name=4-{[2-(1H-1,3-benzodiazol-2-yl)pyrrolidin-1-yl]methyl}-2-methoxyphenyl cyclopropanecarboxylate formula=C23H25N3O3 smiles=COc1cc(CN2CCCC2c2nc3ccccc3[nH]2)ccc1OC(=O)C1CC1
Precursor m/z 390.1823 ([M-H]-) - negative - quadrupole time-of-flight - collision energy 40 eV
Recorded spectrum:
# M/Z | Relative intensity (%)
123.0454 | 18
130.0538 | 28
131.0615 | 100
134.0244 | 17
186.1035 | 67
322.1564 | 72
390.1834 | 36
